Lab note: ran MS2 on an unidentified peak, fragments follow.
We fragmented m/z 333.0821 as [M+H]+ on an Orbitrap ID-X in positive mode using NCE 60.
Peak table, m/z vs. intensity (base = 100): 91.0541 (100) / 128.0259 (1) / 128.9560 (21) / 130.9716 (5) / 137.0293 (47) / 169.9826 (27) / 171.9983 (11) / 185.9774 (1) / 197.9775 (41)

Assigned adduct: [M+H]+. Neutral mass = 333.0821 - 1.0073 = 332.0748 Da.
formula_candidates=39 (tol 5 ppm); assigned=C17H17ClN2OS; error=-0.6 ppm; rdbe=10
Taking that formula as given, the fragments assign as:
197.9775 C8H5ClNOS+, loss of C9H13N
171.9983 C7H7ClNS+, loss of C10H11NO
169.9826 C7H5ClNS+, loss of C10H13NO
137.0293 C7H7NS+, loss of C10H11ClNO
91.0541 C7H7+, loss of C10H11ClN2OS; benzyl/tropylium
Likely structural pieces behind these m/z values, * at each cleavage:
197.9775 *C(=O)c1cc2sc(Cl)cc2n1C
171.9983 *c1cc2sc(Cl)cc2n1C
169.9826 *c1cc2sc(Cl)cc2n1C
137.0293 *c1cc2c(cc(*)n2C)s1
The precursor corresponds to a C17H17ClN2OS species with structure CC(CNC(=O)c1cc2sc(Cl)cc2n1C)c1ccccc1.
